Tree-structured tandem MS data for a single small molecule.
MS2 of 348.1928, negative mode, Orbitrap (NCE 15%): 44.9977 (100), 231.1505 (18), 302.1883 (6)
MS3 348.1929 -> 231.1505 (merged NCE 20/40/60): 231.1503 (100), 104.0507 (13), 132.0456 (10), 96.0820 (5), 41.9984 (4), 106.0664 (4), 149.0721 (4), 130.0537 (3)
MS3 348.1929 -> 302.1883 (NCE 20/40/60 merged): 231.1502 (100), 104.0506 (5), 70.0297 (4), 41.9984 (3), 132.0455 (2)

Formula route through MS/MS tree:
C18H26N3O4- -(C4H7NO3)-> C14H19N2O-
C18H26N3O4- -(CH2O2)-> C17H24N3O2-
ADDUCT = [M+HCOO]-
FORMULA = C17H25N3O2
SMILES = NC(=O)CCN(Cc1ccccc1)C(=O)NC1CCCCC1
